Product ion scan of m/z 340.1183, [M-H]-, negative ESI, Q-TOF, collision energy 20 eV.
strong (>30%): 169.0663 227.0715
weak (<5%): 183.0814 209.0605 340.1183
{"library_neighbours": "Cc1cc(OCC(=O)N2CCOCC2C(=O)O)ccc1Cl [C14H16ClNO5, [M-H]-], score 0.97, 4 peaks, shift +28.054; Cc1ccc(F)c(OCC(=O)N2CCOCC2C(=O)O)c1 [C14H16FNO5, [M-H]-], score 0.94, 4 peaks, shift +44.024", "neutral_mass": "341.1263", "candidate_formulas": "C19H19NO5 (-2.2 ppm), C9H21Cl2N9O (+2.8 ppm), C7H16F5N7O3 (+6.2 ppm), C13H25FNO4PS (+8.7 ppm); 60 CHNOPSFCl formulas within 10 ppm", "formula": "C19H19NO5", "fragments": "169.0663 C12H9O-", "smiles": "O=C(O)C1COCCN1C(=O)COc1ccccc1-c1ccccc1"}
